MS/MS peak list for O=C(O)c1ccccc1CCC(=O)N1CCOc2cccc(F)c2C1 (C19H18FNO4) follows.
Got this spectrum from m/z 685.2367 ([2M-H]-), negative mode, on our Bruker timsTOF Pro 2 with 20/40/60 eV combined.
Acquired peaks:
peak_list = {174.092: (18, "C11H12NO-"), 174.096: 6, 218.082: (57, "C12H12NO3-"), 342.114: (100, "C19H17FNO4-")}
Ion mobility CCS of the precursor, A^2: 261.8
